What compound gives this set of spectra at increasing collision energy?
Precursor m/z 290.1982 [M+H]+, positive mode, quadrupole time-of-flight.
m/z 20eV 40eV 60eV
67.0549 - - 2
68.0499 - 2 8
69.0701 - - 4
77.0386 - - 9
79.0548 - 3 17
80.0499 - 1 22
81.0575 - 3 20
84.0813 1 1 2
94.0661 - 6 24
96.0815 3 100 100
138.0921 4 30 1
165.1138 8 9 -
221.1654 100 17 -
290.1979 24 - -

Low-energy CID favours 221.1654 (C13H21N2O+), whereas high-energy CID favours 96.0815 (C6H10N+).
Question: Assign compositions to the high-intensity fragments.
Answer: 221.1654 C13H21N2O+; 138.0921 C8H12NO+; 96.0815 C6H10N+; 94.0661 C6H8N+; 81.0575 C5H7N+; 80.0499 C5H6N+; 79.0548 C6H7+
Question: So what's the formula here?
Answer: C15H23N5O
Question: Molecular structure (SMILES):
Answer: n1cc(C(C)(C)C)oc1CN1CCCC1Cn1cncn1
Question: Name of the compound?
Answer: 1-({1-[(5-tert-butyl-1,3-oxazol-2-yl)methyl]pyrrolidin-2-yl}methyl)-1H-1,2,4-triazole
